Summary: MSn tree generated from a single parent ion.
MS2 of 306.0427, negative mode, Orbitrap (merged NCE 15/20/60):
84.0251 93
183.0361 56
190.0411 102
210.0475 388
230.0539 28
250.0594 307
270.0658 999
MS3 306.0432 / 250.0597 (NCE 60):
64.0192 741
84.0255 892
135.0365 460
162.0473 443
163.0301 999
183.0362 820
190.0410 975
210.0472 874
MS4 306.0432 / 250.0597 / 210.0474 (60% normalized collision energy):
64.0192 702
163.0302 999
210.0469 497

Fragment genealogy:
C12H9ClF4N3-, minus ClFH2 gives C12H7F3N3-, minus F2H2 gives C12H5FN3-
Adduct	[M+Cl]-
Formula	C12H9F4N3
Smiles	Fc1ccc2ncnc(NC3CC3C(F)(F)F)c2c1
